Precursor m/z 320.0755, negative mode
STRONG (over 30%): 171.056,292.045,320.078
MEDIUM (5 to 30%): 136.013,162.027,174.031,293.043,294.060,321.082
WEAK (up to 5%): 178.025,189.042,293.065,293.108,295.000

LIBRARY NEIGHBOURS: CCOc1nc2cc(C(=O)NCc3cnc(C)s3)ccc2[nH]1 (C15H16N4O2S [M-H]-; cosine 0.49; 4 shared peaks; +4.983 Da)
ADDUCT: [M-H]-
NEUTRAL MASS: 321.0837
FORMULA: C14H10F3N5O
FRAGMENTS: 294.060 C12H7F3N5O-; 292.045 C12H5F3N5O-; 171.056 C10H7N2O-; 162.027 C5H3F3N3-; 136.013 C3HF3N3-
NEUTRAL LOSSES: C2H2 (acetylene) to 294.060; C2H4 (ethylene) to 292.045
RDBE: 11
GROUPS: amide; nitrile; benzene ring; trifluoromethyl
SMILES: N#Cc1cccc(C(=O)N2CCn3c(nnc3C(F)(F)F)C2)c1
INSTRUMENT: Bruker timsTOF Pro 2
COLLISION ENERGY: 20 eV
CCS: 163.6
